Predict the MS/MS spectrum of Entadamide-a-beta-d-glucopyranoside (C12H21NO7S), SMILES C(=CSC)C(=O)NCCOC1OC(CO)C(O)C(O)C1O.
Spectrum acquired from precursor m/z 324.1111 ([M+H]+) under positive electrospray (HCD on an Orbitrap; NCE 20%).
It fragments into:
abundant [above 30% of base peak]: 101.0053 [C4H5OS+], 162.0583 [C6H12NO2S+]
less abundant [5-30%]: 145.0316 [C6H9O2S+]
low abundance [below 5%]: 44.0493 [C2H6N+]
